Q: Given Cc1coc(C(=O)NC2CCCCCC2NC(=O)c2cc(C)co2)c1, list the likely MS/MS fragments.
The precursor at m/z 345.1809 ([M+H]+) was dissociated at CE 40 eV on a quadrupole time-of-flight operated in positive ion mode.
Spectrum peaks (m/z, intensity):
Abundant (>30%) | 109.0292
Less abundant (5-30%) | 220.1448 / 219.1502 / 126.0559 / 95.0868
Low abundance (<5%) | 327.1710
CCS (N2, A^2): 186.4
